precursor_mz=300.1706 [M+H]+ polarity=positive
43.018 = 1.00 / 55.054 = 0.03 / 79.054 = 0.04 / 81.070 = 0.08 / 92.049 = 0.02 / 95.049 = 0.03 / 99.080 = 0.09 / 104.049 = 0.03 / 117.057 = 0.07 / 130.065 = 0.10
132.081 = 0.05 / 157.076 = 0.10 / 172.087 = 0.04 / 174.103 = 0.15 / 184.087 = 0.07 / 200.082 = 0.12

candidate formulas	C17H21N3O2 (-0.2 ppm), C14H25ClF3N (+1.9 ppm), C14H22FN3O3 (-4.0 ppm), C12H21F4N3O (+4.2 ppm); 12 CHNOPSFCl formulas within 5 ppm
formula	C17H21N3O2
precursor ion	C17H22N3O2+
smiles	Cc1cn(-c2ccccc2)nc1NC(=O)C1OC(C)CC1C
instrument	Orbitrap ID-X
collision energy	NCE 60%
